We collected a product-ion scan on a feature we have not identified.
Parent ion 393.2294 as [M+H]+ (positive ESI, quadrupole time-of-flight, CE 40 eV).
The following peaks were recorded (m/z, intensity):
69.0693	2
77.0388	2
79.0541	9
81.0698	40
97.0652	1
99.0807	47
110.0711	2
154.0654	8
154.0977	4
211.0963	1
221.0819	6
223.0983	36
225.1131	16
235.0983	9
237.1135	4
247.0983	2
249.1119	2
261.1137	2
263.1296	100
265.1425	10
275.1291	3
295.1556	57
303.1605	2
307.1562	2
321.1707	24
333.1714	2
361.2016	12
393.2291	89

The [M+H]+ assignment implies a neutral mass of 393.2294 - 1.0073 = 392.2221 Da.
Elemental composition C23H28N4O2 (+2.3 ppm, RDBE 12), picked from 55 formulas within 10 ppm.
Major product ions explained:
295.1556 C17H19N4O+, loss of C6H10O
263.1296 C16H15N4+, loss of C7H14O2
223.0983 C13H11N4+, loss of C10H18O2
99.0807 C6H11O+, loss of C17H18N4O
81.0698 C6H9+, loss of C17H20N4O2
Substructures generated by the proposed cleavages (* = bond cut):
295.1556 *n1c(-c2cccc3ccccc23)nnc1N1CC(C)(OC)C1
263.1296 *n1c(-c2cccc3ccccc23)nnc1N1CC(*)(C)C1
99.0807 *CC1CCCCO1
It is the C23H28N4O2 compound drawn as COC1(C)CN(c2nnc(-c3cccc4ccccc34)n2CC2CCCCO2)C1.
Isomers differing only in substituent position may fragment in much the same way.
